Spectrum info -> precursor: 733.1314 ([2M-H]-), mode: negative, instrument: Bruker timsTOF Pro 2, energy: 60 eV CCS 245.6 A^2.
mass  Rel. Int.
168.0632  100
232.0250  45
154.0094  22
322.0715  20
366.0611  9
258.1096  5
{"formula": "C17H15F2NO4S", "smiles": "c1c(F)cc(F)c2c1N(S(=O)(=O)c1ccc(C)c(C(=O)O)c1)CCC2"}
